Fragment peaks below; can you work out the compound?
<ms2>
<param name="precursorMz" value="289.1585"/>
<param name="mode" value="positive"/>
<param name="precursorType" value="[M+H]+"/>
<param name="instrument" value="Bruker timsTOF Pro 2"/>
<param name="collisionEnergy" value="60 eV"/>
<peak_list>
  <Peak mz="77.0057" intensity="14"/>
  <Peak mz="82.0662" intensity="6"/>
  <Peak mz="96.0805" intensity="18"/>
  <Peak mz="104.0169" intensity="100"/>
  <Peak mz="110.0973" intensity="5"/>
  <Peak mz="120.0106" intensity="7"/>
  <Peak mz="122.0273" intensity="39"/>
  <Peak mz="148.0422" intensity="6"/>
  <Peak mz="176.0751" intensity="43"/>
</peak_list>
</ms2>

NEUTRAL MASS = 288.1508
PRECURSOR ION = C13H25N2O3S+
FRAGMENTS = 176.0751 C7H14NO2S+, 122.0273 C3H8NO2S+, 104.0169 C3H6NOS+
FORMULA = C13H24N2O3S
RDBE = 3
GROUPS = amide; tertiary amine
SMILES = CC1CCS(=O)(=O)CCN1CC(=O)NCC1CCC1
